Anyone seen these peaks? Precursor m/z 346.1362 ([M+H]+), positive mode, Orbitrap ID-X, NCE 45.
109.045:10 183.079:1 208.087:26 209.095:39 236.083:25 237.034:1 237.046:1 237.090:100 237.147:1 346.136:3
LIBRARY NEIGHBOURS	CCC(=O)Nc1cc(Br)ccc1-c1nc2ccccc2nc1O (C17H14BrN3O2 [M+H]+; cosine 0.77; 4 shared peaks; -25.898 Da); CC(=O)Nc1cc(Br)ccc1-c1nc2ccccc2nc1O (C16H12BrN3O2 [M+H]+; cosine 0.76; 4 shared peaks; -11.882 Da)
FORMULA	C21H16FN3O
DIAGNOSTIC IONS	109.045 = fluorobenzyl
GROUPS	benzene ring, pyridine, pyrazole, aryl fluoride
SMILES	Fc1ccc(COc2cccc(-c3[nH]ncc3-c3ccncc3)c2)cc1
NAME	LolCDE-IN-1
